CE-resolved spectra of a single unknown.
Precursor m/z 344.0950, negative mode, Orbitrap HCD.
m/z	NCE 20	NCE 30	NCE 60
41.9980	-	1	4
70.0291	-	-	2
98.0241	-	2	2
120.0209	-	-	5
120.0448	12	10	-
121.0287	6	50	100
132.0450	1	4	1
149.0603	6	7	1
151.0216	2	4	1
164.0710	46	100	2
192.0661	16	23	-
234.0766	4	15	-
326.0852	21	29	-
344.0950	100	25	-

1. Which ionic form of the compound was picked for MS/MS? [M-H]-
2. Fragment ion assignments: 326.0852 C18H16NO3S-; 234.0766 C12H12NO4-; 192.0661 C10H10NO3-; 164.0710 C9H10NO2-; 120.0448 C7H6NO-
3. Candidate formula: C18H19NO4S
4. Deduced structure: COC(=O)c1ccc(C(=O)NCC2(O)CCCc3sccc32)cc1
